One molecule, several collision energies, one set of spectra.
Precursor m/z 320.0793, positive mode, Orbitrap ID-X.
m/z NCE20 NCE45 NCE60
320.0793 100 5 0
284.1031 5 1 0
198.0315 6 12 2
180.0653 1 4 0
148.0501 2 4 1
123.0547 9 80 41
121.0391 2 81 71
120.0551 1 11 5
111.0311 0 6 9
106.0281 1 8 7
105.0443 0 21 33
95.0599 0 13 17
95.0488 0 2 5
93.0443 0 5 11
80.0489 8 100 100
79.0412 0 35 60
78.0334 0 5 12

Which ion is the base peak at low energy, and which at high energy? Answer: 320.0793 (C15H15ClN3O3+) and 80.0489 (C5H6N+), respectively.
Adduct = [M+H]+
Fragments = 198.0315 C9H9ClNO2+; 123.0547 C6H7N2O+; 121.0391 C6H5N2O+; 120.0551 C6H6N3+; 105.0443 C6H5N2+; 95.0599 C5H7N2+; 93.0443 C5H5N2+; 80.0489 C5H6N+
Formula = C15H14ClN3O3
Smiles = COc1cc(Cl)c(C=NNC(=O)c2ccncc2)cc1OC
